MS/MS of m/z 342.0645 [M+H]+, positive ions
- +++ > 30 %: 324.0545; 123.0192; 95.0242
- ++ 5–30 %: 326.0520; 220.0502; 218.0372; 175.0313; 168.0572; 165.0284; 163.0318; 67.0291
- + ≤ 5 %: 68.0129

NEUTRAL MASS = 341.0567
CANDIDATE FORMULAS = C17H12ClN3O3 (+1.5 ppm), C15H9ClFN7 (-5.8 ppm), C10H11N7O5S (+8.8 ppm), C7H15F4N5O2S2 (-9.1 ppm); 103 CHNOPSFCl formulas within 10 ppm
FORMULA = C17H12ClN3O3
PRECURSOR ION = C17H13ClN3O3+
SMILES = O=C(Nc1ccc(Oc2cccc(Cl)c2)cc1)c1ccc(=O)[nH]n1
INSTRUMENT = Bruker timsTOF Pro 2
COLLISION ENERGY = 40 eV
CCS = 188.2
